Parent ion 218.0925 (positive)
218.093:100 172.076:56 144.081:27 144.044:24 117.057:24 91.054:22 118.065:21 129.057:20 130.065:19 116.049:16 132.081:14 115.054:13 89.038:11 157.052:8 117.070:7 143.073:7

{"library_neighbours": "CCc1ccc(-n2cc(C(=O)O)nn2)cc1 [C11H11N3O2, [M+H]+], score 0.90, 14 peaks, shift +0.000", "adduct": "[M+H]+", "formula": "C11H11N3O2", "fragments": "91.054 C7H7+, 89.038 C7H5+", "diagnostic_ions": "91.054 = benzyl/tropylium", "smiles": "CCc1ccccc1-n1cc(C(=O)O)nn1", "instrument": "Orbitrap ID-X", "collision_energy": "merged NCE 15/20/30/60"}
